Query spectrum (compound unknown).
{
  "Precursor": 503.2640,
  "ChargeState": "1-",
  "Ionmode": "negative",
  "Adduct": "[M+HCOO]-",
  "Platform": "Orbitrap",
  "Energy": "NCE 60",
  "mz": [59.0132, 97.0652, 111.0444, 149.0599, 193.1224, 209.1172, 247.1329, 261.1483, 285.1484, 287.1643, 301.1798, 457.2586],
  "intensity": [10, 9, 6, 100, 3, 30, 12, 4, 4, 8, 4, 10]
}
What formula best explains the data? C27H38O6. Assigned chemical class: Lipids and lipid-like molecules / Prenol lipids. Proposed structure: CC(CCC(=O)O)C1CC(=O)C2(C)C3=C(C(=O)CC12C)C1(C)CCC(=O)C(C)(C)C1CC3O. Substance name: lucidenic acid A. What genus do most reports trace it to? Ganoderma.
